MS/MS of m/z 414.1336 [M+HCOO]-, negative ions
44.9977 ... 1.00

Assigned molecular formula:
C16H23N3O5S
Which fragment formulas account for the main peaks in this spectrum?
44.9977 CHO2-
Common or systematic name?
ETHYL 1-({1-OXO-1H,2H,3H,4H,5H-PYRROLO[1,2-A][1,4]DIAZEPIN-8-YL}SULFONYL)PIPERIDINE-4-CARBOXYLATE
Q: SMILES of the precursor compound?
CCOC(=O)C1CCN(S(=O)(=O)c2cc3n(c2)CCCNC3=O)CC1
Instrument:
Orbitrap ID-X
Energy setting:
60% (normalized)
